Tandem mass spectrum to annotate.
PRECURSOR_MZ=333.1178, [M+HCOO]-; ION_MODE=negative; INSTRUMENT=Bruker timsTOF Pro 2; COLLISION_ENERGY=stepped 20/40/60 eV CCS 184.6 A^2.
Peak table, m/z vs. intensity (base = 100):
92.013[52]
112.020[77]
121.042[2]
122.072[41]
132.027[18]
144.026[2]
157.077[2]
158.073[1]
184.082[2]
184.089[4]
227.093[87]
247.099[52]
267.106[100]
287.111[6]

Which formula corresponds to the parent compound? C12H15F3N4O
Propose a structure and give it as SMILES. Cc1cc(N2CC(C(N)=O)C(C(F)(F)F)C2)nc(C)n1
